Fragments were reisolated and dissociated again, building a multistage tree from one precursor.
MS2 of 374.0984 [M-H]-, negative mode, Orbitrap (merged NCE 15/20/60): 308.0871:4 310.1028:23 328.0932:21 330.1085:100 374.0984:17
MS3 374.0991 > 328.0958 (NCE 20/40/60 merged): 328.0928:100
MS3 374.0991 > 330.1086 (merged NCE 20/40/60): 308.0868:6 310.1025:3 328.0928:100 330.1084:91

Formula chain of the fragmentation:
C23H14F2NO2- -(CH2O2)-> C22H12F2N-
C23H14F2NO2- -(CO2)-> C22H14F2N-
Write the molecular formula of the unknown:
C23H15F2NO2
What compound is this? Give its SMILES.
Cc1c(-c2ccc(-c3ccccc3F)cc2)nc2ccc(F)cc2c1C(=O)O
Assigned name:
Brequinar
